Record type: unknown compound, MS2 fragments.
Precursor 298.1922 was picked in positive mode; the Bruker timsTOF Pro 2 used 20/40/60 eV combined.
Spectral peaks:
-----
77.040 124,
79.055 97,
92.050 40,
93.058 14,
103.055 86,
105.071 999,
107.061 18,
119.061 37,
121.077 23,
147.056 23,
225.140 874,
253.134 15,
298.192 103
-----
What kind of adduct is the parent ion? [M+H]+
Monoisotopic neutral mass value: 297.1841
For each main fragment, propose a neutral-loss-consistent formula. 225.140 C15H17N2+, 105.071 C8H9+, 77.040 C6H5+
Calculated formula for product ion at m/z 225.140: C15H17N2+
Mass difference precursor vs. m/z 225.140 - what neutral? C3H7NO
Formula: C18H23N3O
Q: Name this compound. N,N-dimethyl-2-{[(2-methylphenyl)methyl][(pyridin-2-yl)methyl]amino}acetamide
Annotated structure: Cc1ccccc1CN(CC(=O)N(C)C)Cc1ccccn1
